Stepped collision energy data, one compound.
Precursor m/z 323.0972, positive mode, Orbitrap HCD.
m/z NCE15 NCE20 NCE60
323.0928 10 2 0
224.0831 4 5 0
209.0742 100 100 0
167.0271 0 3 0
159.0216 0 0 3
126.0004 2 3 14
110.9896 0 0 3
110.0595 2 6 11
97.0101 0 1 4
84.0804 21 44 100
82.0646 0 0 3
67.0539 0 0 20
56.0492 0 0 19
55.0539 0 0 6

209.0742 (C10H13N2OS+) is most intense at low collision energy but is overtaken by 84.0804 (C5H10N+) at high collision energy.
1. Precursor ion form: [M+H]+
2. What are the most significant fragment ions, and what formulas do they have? 209.0742 C10H13N2OS+, 126.0004 C5H4NOS+, 110.0595 C6H8NO+, 84.0804 C5H10N+, 67.0539 C5H7+, 56.0492 C3H6N+
3. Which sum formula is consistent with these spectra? C14H15FN4O2S
4. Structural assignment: O=C(Nc1cccs1)N1CCCC(Oc2ncc(F)cn2)C1
